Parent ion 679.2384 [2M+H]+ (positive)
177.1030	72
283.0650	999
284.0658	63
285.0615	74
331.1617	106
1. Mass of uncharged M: 339.1154
2. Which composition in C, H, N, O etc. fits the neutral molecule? C17H17N5OS
3. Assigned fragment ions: 283.0650 C14H11N4OS+; 177.1030 C10H13N2O+
4. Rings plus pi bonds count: 12
5. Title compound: N-cyclopropyl-4-({[3-(thiophen-2-yl)-1H-1,2,4-triazol-5-yl]methyl}amino)benzamide
6. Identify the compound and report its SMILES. O=C(NC1CC1)c1ccc(NCc2nc(-c3cccs3)n[nH]2)cc1
7. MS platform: Bruker timsTOF Pro 2
8. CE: 60 eV
9. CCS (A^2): 246.8
